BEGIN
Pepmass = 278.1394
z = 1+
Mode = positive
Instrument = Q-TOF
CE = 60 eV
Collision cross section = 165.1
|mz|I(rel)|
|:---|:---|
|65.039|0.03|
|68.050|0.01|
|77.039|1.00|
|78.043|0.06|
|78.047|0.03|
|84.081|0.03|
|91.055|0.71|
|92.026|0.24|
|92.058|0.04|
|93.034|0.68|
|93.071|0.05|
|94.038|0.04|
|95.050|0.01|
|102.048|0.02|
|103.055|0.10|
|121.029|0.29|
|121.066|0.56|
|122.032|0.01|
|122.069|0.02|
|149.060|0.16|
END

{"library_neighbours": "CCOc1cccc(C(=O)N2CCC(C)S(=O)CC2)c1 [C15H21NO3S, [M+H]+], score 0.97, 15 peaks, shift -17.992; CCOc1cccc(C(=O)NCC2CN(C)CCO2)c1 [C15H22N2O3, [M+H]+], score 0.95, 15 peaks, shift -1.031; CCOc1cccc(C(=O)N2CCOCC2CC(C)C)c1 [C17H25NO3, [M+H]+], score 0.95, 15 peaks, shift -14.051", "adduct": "[M+H]+", "neutral_mass": "277.1314", "formula": "C15H19NO4", "fragments": "121.066 C8H9O+, 121.029 C7H5O2+, 93.034 C6H5O+, 91.055 C7H7+, 77.039 C6H5+", "diagnostic_ions": "77.039 = phenyl", "groups": "carboxylic acid; amide; benzene ring; pyrrolidine", "name": "1-(3-ethoxybenzoyl)-3-methylpyrrolidine-3-carboxylic acid", "smiles": "CCOc1cccc(C(=O)N2CCC(C)(C(=O)O)C2)c1"}
